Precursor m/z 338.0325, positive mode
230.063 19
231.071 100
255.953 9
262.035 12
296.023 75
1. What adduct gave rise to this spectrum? [M+H]+
2. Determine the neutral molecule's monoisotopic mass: 337.0265
3. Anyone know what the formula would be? C15H15NO2S3
4. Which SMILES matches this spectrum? COc1ccc2c(c1)N(C(C)=O)C(C)(C)c1ssc(=S)c1-2
5. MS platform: Orbitrap ID-X
6. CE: NCE 30%
